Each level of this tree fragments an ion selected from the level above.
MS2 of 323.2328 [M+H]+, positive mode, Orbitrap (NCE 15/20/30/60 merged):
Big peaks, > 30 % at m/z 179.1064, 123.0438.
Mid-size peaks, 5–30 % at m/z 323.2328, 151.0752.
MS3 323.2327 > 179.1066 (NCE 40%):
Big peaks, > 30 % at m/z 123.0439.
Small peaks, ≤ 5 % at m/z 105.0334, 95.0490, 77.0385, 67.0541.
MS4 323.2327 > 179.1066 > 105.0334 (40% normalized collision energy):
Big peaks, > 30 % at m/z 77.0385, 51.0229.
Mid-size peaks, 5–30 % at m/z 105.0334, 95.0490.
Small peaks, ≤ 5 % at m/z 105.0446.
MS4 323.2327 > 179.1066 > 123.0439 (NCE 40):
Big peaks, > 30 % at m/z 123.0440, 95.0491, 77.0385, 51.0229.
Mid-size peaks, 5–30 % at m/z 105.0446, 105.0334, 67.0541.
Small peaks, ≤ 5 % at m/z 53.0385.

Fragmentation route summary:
C18H31N2O3+ -(C7H16N2O)-> C11H15O2+ -(C4H10O)-> C7H5O+
C18H31N2O3+ -(C7H16N2O)-> C11H15O2+ -(C4H8)-> C7H7O2+
Top-ranked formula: C18H30N2O3
Canonical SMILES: CCOc1ccc(CNCCCN2CCOCC2)cc1OCC
